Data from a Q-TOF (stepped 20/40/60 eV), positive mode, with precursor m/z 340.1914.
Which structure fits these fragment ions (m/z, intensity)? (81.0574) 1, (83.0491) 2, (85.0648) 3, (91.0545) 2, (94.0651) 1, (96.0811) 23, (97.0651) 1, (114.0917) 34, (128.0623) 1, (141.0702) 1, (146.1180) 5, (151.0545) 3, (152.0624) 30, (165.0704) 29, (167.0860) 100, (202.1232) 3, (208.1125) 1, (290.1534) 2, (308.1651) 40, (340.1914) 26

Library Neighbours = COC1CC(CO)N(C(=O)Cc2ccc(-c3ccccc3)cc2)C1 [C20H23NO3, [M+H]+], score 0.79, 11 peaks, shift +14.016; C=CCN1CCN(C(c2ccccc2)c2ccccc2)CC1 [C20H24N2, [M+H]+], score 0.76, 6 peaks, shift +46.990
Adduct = [M+H]+
Neutral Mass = 339.1834
Formula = C21H25NO3
Fragments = 308.1651 C20H22NO2+; 167.0860 C13H11+; 165.0704 C13H9+; 114.0917 C6H12NO+; 96.0811 C6H10N+
Smiles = N1(C(=O)C(c2ccccc2)c2ccccc2)CCC(CO)(OC)CC1
Name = 1-[4-(hydroxymethyl)-4-methoxypiperidin-1-yl]-2,2-diphenylethan-1-one
